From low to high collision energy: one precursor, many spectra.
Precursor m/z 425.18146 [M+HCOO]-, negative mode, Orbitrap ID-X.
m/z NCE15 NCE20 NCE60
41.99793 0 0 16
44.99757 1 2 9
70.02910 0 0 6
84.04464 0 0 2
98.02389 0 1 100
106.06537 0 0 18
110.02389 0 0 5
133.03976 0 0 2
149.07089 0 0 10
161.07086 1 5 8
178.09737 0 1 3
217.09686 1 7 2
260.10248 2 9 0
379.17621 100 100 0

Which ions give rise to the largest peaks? 379.17621 C21H23N4O3-, 41.99793 CNO-. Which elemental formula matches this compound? C21H24N4O3. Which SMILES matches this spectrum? O=C(CCNC(=O)C1CC(=O)N(Cc2ccccc2)C1)NCc1cccnc1.
